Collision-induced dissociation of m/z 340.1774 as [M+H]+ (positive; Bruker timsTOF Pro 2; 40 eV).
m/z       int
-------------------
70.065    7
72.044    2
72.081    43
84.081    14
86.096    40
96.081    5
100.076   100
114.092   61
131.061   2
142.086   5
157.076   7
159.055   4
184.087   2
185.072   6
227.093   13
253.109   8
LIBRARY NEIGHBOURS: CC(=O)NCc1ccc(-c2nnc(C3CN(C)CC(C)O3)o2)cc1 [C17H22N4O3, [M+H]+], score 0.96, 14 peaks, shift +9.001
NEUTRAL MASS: 339.1695
FORMULA: C18H21N5O2
PRECURSOR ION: C18H22N5O2+
SMILES: CC1CN(C)CC(c2nnc(-c3ccc(Cn4cccn4)cc3)o2)O1
